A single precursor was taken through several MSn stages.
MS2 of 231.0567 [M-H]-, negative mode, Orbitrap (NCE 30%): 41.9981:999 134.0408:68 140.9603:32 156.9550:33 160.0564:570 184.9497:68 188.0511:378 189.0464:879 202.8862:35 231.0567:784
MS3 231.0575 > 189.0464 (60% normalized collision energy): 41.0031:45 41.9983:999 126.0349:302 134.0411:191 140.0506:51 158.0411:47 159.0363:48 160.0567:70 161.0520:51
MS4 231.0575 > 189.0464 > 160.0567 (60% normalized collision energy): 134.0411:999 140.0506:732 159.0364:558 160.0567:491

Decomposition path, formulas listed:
C12H8FN2O2- -(C2H2O)-> C10H6FN2O-
Formula: C12H9FN2O2
Class: Indoles and derivatives / Indoles
Smiles: N1C(=O)CC(c2c[nH]c3ccc(F)cc23)C1=O
